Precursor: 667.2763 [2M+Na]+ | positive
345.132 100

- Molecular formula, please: C18H18N4O2
- Precursor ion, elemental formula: C36H36N8NaO4+
- Main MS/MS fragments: 345.132 C18H18N4NaO2+
- Which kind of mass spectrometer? Bruker timsTOF Pro 2
- Which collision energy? 20 eV
- CCS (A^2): 251.0
